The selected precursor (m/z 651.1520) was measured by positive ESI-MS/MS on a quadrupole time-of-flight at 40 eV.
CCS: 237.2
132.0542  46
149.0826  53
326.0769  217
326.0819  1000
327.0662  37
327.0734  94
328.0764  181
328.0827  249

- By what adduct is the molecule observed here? [2M+H]+
- Molecular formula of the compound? C16H12ClN5O
- Give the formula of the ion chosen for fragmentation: C32H25Cl2N10O2+
- Compound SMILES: O=C(NCc1nnc2ccccn12)c1[nH]c2ccccc2c1Cl
- Exam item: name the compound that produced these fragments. 3-chloro-N-({[1,2,4]triazolo[4,3-a]pyridin-3-yl}methyl)-1H-indole-2-carboxamide
